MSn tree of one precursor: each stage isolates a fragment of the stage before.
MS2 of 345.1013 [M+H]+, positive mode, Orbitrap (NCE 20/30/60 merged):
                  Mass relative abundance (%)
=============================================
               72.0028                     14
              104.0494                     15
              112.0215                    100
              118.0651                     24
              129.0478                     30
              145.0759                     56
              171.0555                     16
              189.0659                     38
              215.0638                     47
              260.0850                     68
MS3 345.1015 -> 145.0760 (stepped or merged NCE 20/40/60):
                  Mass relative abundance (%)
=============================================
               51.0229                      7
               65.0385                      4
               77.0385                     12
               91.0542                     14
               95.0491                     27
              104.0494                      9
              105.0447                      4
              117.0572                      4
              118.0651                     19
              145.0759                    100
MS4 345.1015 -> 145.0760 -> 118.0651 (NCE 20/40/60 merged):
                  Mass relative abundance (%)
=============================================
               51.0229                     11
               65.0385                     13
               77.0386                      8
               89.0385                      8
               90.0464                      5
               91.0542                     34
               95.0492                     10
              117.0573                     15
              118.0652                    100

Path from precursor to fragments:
C16H17N4O3S+ -(C7H8N2O3S)-> C9H9N2+ -(CHN)-> C8H8N+
FORMULA: C16H16N4O3S
SMILES: Cc1csc(CNC(=O)C2CC(C(=O)O)=NN2c2ccccc2)n1
